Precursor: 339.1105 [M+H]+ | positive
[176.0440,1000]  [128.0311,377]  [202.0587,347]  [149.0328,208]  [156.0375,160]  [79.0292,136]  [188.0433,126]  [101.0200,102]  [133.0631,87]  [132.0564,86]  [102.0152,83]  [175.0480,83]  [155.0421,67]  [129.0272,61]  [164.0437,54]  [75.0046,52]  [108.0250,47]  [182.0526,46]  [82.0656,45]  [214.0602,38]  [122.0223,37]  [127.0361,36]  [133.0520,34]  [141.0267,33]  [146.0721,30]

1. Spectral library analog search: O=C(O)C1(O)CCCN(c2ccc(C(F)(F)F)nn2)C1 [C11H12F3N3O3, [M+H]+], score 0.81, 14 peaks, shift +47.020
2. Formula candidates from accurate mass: C11H20Cl2N6O2 (+2.2 ppm), C10H20F2O10 (+2.3 ppm), C12H17F3N4O2S (+2.3 ppm), C12H15ClN8O2 (+7.6 ppm); 84 CHNOPSFCl formulas within 10 ppm
3. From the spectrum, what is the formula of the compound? C12H17F3N4O2S
4. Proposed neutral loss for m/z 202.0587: C4H11NO2S
5. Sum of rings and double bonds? 5
6. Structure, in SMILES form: CCS(=O)(=O)NC1CCN(c2ccc(C(F)(F)F)nn2)CC1
7. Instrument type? Bruker timsTOF Pro 2
8. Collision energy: 60 eV
9. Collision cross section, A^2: 167.5
